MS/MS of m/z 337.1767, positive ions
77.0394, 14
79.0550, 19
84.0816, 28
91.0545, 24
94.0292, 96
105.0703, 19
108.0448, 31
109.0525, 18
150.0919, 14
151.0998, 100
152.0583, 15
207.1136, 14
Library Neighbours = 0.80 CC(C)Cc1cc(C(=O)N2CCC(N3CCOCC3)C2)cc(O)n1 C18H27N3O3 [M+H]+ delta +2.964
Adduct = [M+H]+
Candidate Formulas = C16H30FO2PS (+1.8 ppm), C17H24N2O5 (+2.7 ppm), C12H25ClN6O3 (+5.2 ppm); 39 CHNOPSFCl formulas within 10 ppm
Formula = C17H24N2O5
Fragments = 151.0998 C9H13NO+; 108.0448 C6H6NO+; 94.0292 C5H4NO+; 91.0545 C7H7+; 84.0816 C5H10N+
Smiles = CC(C)Cc1cc(C(=O)NC(C(=O)O)C2CCCOC2)cc(O)n1
Instrument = Bruker timsTOF Pro 2
Collision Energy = 60 eV
Ccs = 186.2
